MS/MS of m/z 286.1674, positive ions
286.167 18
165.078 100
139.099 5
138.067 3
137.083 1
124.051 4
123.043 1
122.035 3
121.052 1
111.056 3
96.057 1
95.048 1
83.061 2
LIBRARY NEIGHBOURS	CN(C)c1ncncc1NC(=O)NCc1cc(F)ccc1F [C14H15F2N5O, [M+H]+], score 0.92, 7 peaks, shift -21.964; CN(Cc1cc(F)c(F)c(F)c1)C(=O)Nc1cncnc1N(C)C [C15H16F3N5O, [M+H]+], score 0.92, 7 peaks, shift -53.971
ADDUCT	[M+H]+
CANDIDATE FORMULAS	C12H20FN5O2 (+0.1 ppm), C14H24ClN3O (-2.3 ppm), C15H19N5O (+4.1 ppm), C11H24FNO6 (+4.8 ppm), C11H25ClFN3O2 (-6.3 ppm); 14 CHNOPSFCl formulas within 10 ppm
FORMULA	C15H19N5O
FRAGMENTS	165.078 C7H9N4O+, 139.099 C6H11N4+, 124.051 C5H6N3O+
SMILES	CC(NC(=O)Nc1cncnc1N(C)C)c1ccccc1
INSTRUMENT	Bruker timsTOF Pro 2
COLLISION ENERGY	20/40/60 eV combined
